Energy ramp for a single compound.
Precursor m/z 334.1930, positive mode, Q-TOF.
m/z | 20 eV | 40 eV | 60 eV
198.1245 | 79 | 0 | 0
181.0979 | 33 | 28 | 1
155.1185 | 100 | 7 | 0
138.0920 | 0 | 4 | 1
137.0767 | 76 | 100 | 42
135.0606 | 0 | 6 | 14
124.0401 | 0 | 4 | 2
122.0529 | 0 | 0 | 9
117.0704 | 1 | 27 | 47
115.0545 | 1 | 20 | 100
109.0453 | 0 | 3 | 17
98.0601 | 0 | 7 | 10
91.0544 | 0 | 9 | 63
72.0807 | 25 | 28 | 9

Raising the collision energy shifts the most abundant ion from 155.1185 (C8H15N2O+) to 115.0545 (C9H7+).
1. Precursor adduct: [M+H]+
2. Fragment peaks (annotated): 198.1245 C9H16N3O2+, 181.0979 C9H13N2O2+, 155.1185 C8H15N2O+, 137.0767 C9H10F+, 135.0606 C9H8F+, 117.0704 C9H9+, 115.0545 C9H7+, 109.0453 C7H6F+
3. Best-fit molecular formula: C18H24FN3O2
4. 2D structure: Cc1ccc(C(C)NC(=O)NCC2CC(=O)N(C3CC3)C2)cc1F
5. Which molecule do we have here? 3-[(1-cyclopropyl-5-oxopyrrolidin-3-yl)methyl]-1-[1-(3-fluoro-4-methylphenyl)ethyl]urea
